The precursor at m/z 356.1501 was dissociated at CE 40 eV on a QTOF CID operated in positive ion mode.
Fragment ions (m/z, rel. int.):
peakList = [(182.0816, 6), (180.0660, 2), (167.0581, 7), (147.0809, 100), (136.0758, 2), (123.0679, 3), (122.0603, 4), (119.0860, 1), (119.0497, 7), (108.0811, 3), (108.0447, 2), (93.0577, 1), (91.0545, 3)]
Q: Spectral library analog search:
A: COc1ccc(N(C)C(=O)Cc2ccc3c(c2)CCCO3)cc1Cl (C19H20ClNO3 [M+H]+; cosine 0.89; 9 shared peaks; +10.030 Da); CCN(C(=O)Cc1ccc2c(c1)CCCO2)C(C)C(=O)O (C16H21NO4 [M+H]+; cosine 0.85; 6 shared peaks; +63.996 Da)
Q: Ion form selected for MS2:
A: [M+H]+
Q: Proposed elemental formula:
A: C20H21NO5
Q: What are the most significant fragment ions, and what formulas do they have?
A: 182.0816 C9H12NO3+, 167.0581 C8H9NO3+, 147.0809 C10H11O+, 122.0603 C7H8NO+, 119.0497 C8H7O+
Q: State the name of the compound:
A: 2-{4-[2-(3,4-dihydro-2H-1-benzopyran-6-yl)-N-methylacetamido]phenoxy}acetic acid
Q: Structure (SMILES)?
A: CN(C(=O)Cc1ccc2c(c1)CCCO2)c1ccc(OCC(=O)O)cc1
